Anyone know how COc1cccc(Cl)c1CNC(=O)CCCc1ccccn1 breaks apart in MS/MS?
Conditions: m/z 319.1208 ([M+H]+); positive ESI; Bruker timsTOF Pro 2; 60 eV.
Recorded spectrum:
Dominant, above 30% of base peak: 92.0496, 120.0813, 125.0158. Intermediate, 5-30%: 78.0338, 89.0388, 98.9997. Minor, below 5%: 91.0542, 118.0655, 148.0760.
CCS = 174.7
